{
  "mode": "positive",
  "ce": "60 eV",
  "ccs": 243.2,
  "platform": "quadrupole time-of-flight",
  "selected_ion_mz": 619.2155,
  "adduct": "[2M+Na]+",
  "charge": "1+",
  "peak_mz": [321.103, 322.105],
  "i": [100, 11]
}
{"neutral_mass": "298.1129", "formula": "C14H16F2N2O3", "precursor_ion": "C28H32F4N4NaO6+"}
